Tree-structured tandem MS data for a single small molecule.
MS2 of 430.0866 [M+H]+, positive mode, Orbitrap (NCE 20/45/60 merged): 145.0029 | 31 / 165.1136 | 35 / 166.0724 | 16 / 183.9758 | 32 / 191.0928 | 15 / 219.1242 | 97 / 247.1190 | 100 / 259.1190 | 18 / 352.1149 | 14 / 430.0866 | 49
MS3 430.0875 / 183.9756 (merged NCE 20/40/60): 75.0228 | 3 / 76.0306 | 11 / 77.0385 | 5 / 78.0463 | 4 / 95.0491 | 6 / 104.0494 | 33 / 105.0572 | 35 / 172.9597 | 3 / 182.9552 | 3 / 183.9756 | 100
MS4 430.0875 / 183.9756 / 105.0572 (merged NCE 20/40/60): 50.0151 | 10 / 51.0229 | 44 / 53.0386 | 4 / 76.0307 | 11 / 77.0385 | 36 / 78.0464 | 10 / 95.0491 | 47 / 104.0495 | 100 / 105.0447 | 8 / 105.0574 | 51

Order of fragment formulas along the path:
C19H21BrN5O2+, minus C12H14N4O2 gives C7H7BrN+, minus Br gives C7H7N+
FORMULA: C19H20BrN5O2
SMILES: O=C(Nc1cncnc1N1CCCC1)C1CC(=O)N(c2cccc(Br)c2)C1
